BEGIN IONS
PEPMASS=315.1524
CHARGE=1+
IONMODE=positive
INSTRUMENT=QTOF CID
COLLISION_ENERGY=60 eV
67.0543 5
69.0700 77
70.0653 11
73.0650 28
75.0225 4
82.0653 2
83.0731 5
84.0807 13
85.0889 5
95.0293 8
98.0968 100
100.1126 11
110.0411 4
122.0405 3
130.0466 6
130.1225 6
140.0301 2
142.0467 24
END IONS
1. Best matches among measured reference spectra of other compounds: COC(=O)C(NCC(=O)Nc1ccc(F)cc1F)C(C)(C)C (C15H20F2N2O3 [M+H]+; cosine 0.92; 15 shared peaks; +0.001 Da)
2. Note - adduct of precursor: [M+H]+
3. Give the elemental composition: C15H20F2N2O3
4. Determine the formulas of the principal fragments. 142.0467 C7H6F2N+; 100.1126 C6H14N+; 98.0968 C6H12N+; 84.0807 C5H10N+; 69.0700 C5H9+
5. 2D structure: COC(=O)C(NCC(=O)Nc1cc(F)ccc1F)C(C)(C)C
